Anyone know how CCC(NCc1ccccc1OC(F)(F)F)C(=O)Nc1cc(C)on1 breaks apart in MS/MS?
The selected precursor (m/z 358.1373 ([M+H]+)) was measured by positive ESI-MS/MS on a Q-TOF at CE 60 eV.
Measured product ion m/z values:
mid [5-30%]:
83.029	175.037 [C8H6F3O+]
high [above 30% of base peak]:
109.046
